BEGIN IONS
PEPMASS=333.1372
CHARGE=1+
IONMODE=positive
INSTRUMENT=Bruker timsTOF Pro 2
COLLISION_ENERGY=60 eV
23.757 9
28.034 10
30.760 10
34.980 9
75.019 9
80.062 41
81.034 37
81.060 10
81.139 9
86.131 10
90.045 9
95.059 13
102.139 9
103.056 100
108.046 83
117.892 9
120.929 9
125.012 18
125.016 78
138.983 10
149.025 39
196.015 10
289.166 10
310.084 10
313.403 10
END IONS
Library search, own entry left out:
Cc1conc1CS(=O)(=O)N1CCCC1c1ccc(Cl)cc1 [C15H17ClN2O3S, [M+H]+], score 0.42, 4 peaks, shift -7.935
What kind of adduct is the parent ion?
[M+H]+
Which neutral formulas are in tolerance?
C14H22FN2O4P (-0.6 ppm), C18H21ClN2O2 (+2.3 ppm), C15H25Cl2F3 (+4.2 ppm), C15H22ClF5 (-9.3 ppm), C12H20N4O7 (-9.9 ppm); 68 CHNOPSFCl formulas within 10 ppm
Molecular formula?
C18H21ClN2O2
Unsaturation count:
9
Substructures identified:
amide; benzene ring; aryl chloride
Report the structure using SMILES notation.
CCC(CC)(NC(=O)c1ocnc1C1CC1)c1ccc(Cl)cc1
